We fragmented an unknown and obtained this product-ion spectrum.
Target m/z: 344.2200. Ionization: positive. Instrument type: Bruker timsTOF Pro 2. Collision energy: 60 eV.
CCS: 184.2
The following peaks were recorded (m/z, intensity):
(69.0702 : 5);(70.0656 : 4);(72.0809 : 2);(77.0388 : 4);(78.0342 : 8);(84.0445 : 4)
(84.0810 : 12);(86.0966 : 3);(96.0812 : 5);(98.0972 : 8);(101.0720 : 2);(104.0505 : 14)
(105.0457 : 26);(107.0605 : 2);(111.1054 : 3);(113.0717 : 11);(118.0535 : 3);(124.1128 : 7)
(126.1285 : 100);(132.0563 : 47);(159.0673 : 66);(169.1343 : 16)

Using [M+H]+, the arithmetic 344.2200 - 1.0073 gives 343.2127 Da for M.
Note: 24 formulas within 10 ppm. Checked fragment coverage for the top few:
C14H26FN7O2 -1.4 ppm, 68%
C17H25N7O +1.9 ppm, 100%
C16H29N3O5 +5.8 ppm, 74%
The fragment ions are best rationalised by C17H25N7O (delta +1.9 ppm, RDBE 9).
Annotated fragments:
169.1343 C9H17N2O+, loss of C8H9N5
159.0673 C8H7N4+, loss of C9H19N3O
132.0563 C7H6N3+, loss of C10H20N4O
126.1285 C8H16N+, loss of C9H10N6O
113.0717 C5H9N2O+, loss of C12H17N5
105.0457 C6H5N2+, loss of C11H21N5O
84.0810 C5H10N+, loss of C12H16N6O; tetrahydropyridinium (piperidine type)
Matched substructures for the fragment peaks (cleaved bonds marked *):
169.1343 *C(=O)NC(C)CN1CCCCC1
159.0673 *Cc1cccnc1-n1cncn1
126.1285 *C(C)CN1CCCCC1
113.0717 *CNC(=O)NC(C)C*
Solution: 3-[1-(piperidin-1-yl)propan-2-yl]-1-{[2-(1H-1,2,4-triazol-1-yl)pyridin-3-yl]methyl}urea (C17H25N7O), SMILES CC(CN1CCCCC1)NC(=O)NCc1cccnc1-n1cncn1.
